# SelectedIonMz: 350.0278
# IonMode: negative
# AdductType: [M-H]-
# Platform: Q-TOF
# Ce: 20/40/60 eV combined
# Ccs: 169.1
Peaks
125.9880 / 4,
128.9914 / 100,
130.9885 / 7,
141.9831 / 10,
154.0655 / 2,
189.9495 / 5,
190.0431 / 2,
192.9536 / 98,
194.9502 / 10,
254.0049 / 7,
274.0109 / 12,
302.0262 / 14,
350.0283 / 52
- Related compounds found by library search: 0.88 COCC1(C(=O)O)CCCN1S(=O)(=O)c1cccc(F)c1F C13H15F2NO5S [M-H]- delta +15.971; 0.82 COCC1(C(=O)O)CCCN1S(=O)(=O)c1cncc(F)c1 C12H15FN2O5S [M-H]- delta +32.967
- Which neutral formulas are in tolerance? C14H13N3O4S2 (+0.9 ppm), C13H15ClFNO5S (+2.1 ppm), C12H4F3N7O3 (+6.6 ppm); 116 CHNOPSFCl formulas within 10 ppm
- Give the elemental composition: C13H15ClFNO5S
- Determine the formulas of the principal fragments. 302.0262 C12H13ClNO4S-; 192.9536 C6H3ClFO2S-; 128.9914 C6H3ClF-
- Tentative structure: COCC1(C(=O)O)CCCN1S(=O)(=O)c1cccc(Cl)c1F
- Name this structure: 1-(3-chloro-2-fluorobenzenesulfonyl)-2-(methoxymethyl)pyrrolidine-2-carboxylic acid
